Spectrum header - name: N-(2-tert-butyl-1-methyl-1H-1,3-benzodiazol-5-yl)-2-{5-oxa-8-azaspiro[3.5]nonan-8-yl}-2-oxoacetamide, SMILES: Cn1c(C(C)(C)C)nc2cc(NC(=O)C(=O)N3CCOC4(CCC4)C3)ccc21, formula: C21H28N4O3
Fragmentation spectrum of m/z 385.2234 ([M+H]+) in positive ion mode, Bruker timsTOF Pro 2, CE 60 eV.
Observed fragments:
-----
133.0406:6 C7H5N2O+
172.0515:3 C9H6N3O+
174.0670:48 C9H8N3O+
187.0748:26
200.0826:27
214.0984:25 C12H12N3O+
215.1061:44
230.1293:100 C13H16N3O+
-----
